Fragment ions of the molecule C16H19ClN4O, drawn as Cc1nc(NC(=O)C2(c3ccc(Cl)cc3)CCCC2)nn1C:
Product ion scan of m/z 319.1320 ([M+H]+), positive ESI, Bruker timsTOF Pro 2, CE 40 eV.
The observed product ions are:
Dominant (over 30%): 125.0161 [C7H6Cl+],179.0630 [C11H12Cl+]. Intermediate (5 to 30%): 113.0830 [C4H9N4+]. Minor (up to 5%): 123.0672 [C5H7N4+],319.1323 [C16H20ClN4O+].
Collision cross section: 180.3
